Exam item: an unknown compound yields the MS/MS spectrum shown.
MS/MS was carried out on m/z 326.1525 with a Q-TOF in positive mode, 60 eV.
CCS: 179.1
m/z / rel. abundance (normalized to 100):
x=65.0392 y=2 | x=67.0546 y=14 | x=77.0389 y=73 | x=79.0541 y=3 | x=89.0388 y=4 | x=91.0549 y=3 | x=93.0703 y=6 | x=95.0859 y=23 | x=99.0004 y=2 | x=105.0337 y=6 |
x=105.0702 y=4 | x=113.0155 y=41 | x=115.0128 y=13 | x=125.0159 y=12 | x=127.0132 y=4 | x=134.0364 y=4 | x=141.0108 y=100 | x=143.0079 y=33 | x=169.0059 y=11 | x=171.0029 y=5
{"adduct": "[M+H]+", "formula": "C17H24ClNO3", "smiles": "CCOc1c(Cl)cccc1CC(=O)NC1CCC(CO)CC1"}
